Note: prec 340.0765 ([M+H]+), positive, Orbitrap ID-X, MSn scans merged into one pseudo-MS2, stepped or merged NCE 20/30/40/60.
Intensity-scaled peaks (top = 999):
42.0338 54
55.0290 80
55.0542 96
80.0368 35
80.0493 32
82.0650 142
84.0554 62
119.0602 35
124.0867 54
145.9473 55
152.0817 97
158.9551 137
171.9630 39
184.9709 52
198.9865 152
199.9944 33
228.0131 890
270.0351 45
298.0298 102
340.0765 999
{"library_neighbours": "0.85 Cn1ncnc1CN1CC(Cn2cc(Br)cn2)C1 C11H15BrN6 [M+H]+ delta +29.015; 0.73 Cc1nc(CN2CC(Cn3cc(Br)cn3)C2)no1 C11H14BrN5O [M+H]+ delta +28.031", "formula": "C13H18BrN5O", "groups": "tertiary amine; pyrazole; aryl bromide", "smiles": "c1(CN2CC(Cn3cc(Br)cn3)C2)nc(C(C)C)no1"}
